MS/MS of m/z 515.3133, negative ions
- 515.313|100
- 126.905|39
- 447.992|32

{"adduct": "[M+Cl]-", "neutral_mass": "480.3451", "candidate_formulas": "C27H43F3N4 (-0.2 ppm), C21H45FN6O5 (+0.7 ppm), C22H41FN10O (-2.1 ppm), C28H48O6 (-2.5 ppm), C26H47F3O4 (+2.6 ppm); 26 CHNOPSFCl formulas within 5 ppm", "formula": "C28H48O6", "instrument": "Orbitrap ID-X, MSn scans merged into one pseudo-MS2", "collision_energy": "merged NCE 15/20/40/60"}
